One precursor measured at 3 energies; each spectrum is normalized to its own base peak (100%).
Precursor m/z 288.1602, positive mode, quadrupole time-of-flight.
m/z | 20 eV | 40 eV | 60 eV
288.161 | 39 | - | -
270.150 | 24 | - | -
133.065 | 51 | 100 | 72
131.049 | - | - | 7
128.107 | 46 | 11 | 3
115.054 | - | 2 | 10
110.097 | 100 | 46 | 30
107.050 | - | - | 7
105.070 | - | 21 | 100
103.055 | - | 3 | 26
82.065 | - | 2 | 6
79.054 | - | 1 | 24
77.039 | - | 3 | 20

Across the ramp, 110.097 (C7H12N+) is the base peak at the low end and 105.070 (C8H9+) at the high end.
{"adduct": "[M+H]+", "fragments": "270.150 C17H20NO2+, 133.065 C9H9O+, 128.107 C7H14NO+, 115.054 C9H7+, 110.097 C7H12N+, 105.070 C8H9+, 103.055 C8H7+, 79.054 C6H7+", "formula": "C17H21NO3", "name": "rac-3-[(1R,6S)-1-(hydroxymethyl)-2-azabicyclo[4.1.0]heptane-2-carbonyl]-2,3-dihydro-1H-inden-4-ol", "smiles": "C1CC2CC2(CO)N(C(=O)C2CCc3cccc(O)c32)C1"}
